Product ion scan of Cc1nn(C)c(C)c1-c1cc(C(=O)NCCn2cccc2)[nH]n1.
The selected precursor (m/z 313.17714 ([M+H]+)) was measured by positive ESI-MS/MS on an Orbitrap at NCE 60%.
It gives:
Ion m/z: 56.04923, 79.05385, 91.05386, 94.06478, 95.04880, 103.05384, 106.06475, 131.06006, 132.06782, 146.08356, 147.09134, 148.08655, 175.08629, 202.10847, 203.09247
Abund: 27.3, 37.6, 11.7, 20.6, 12.2, 12.0, 37.7, 28.7, 65.6, 16.5, 100.0, 57.3, 11.0, 96.9, 55.2
ann: C3H6N+, C6H7+, -, C6H8N+, -, -, -, -, -, -, -, -, -, C10H12N5+, C10H11N4O+
